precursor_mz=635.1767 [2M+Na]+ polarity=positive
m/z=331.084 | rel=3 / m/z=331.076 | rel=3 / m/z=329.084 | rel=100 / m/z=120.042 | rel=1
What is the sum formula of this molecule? C14H15FN4OS. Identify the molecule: N-cyclopropyl-N-[(2-fluorophenyl)methyl]-2-(4H-1,2,4-triazol-3-ylsulfanyl)acetamide. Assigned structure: C1(N(Cc2ccccc2F)C(=O)CSc2nnc[nH]2)CC1. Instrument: Bruker timsTOF Pro 2. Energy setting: 60 eV. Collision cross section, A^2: 236.3.
